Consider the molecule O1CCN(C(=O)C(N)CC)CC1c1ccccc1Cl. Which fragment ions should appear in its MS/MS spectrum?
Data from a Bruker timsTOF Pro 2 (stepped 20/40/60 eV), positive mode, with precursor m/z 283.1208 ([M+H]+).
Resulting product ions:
198.0686 : 1000; 283.1214 : 113; 130.0659 : 68; 118.0662 : 60; 144.0816 : 60; 154.0424 : 59; 180.0581 : 56; 125.0163 : 48; 119.0736 : 45; 103.0550 : 41; 226.0636 : 36; 153.0345 : 23
